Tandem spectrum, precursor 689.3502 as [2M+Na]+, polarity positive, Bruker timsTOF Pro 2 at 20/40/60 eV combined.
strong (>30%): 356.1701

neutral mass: 333.1801
formula: C16H23N5O3
fragments: 356.1701 C16H23N5NaO3+
